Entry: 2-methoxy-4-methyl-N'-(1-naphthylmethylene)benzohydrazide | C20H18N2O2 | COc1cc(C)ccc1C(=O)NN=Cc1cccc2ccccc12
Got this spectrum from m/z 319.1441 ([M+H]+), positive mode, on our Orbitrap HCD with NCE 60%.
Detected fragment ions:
Major, >30% at m/z 149.0596.
Moderate, 5-30% at m/z 91.0540 154.0651 155.0603.
Minor, <5% at m/z 106.0411 109.0646 119.0602.
